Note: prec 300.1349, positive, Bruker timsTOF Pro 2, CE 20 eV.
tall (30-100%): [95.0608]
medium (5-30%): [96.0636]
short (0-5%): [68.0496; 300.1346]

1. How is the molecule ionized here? [M+H]+
2. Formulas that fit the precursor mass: C16H17N3O3 (+2.1 ppm), C13H24ClF2NS (-3.3 ppm), C12H21F3NO2P (+4.8 ppm), C14H14FN7 (-6.2 ppm), C12H23ClFNO4 (-7.8 ppm); 31 CHNOPSFCl formulas within 10 ppm
3. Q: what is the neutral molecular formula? C16H17N3O3
4. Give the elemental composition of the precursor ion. C16H18N3O3+
5. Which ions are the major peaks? 95.0608 C5H7N2+
6. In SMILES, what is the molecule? CN1C(=O)CCc2cc(C(=O)OCCc3cn[nH]c3)ccc21
